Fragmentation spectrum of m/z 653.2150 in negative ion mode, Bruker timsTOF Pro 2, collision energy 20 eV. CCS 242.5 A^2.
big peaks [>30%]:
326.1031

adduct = [2M-H]-
neutral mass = 327.1107
formula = C18H17NO5
fragments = 326.1031 C18H16NO5-
